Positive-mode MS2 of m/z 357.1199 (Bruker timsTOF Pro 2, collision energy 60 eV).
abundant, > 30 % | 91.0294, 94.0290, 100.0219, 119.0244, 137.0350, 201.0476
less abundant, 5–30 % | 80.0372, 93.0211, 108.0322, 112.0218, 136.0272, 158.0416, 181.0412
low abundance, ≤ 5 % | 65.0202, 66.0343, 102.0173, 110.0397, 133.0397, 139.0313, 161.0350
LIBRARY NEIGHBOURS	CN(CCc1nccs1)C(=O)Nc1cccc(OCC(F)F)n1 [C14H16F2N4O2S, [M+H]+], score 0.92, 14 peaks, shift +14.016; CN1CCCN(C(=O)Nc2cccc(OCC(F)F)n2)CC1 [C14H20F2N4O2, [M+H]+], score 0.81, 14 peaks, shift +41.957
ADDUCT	[M+H]+
CANDIDATE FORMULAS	C14H17FN4O6 (-1.7 ppm), C15H18F2N4O2S (+2.2 ppm), C9H20F4N4O4S (-4.3 ppm), C14H23Cl2F5 (+8.2 ppm), C13H12N10O3 (+9.1 ppm); 102 CHNOPSFCl formulas within 10 ppm
FORMULA	C15H18F2N4O2S
RDBE	8
SMILES	C(=O)(Nc1cccc(OCC(F)F)n1)N(CC)CCc1nccs1
